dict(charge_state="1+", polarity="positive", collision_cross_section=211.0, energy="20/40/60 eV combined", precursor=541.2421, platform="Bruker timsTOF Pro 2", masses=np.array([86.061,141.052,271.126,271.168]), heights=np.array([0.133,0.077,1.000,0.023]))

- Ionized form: [2M+H]+
- Anyone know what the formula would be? C13H16F2N2O2
- Precursor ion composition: C26H33F4N4O4+
- Fragment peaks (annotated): 271.126 C13H17F2N2O2+; 141.052 C8H7F2+; 86.061 C4H8NO+
- Degrees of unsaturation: 6
- Structure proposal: CC(NC(=O)C1CC(O)CN1)c1ccc(F)c(F)c1
